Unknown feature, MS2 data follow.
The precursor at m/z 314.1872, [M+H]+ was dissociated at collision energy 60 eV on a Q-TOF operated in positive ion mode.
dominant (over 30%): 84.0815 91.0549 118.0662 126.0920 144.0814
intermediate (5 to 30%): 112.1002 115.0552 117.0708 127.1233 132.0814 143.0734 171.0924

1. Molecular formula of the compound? C18H23N3O2
2. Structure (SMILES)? Cc1ccc(-c2cc(CN3CCN(C)C(=O)C3(C)C)on2)cc1
3. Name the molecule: 1,3,3-trimethyl-4-{[3-(4-methylphenyl)-1,2-oxazol-5-yl]methyl}piperazin-2-one
